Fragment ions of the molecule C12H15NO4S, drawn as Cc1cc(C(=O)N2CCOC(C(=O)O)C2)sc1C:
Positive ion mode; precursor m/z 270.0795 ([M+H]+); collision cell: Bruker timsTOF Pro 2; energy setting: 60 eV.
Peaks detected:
m/z,I(rel)
65.039,5
67.054,51
70.995,4
77.039,14
78.046,7
111.026,15
139.022,100
141.017,9
